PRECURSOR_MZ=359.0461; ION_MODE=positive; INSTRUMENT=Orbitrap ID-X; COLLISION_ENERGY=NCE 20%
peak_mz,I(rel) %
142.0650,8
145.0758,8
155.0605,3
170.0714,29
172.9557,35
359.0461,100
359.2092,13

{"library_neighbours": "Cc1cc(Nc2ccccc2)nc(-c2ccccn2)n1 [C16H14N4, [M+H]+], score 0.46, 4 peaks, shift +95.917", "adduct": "[M+H]+", "neutral_mass": "358.0388", "candidate_formulas": "C17H12Cl2N4O (0.0 ppm), C11H17F2N2O3PS2 (+0.5 ppm), C12H11FN4O6S (+1.4 ppm), C11H10N4O10 (-2.4 ppm), C16H14F3O2PS (-4.5 ppm); 84 CHNOPSFCl formulas within 5 ppm", "formula": "C17H12Cl2N4O", "precursor_ion": "C17H13Cl2N4O+", "fragments": "172.9557 C7H3Cl2O+, 170.0714 C10H8N3+, 145.0758 C9H9N2+", "smiles": "c1c(Cl)ccc(C(=O)NN=Cc2cn[nH]c2-c2ccccc2)c1Cl"}
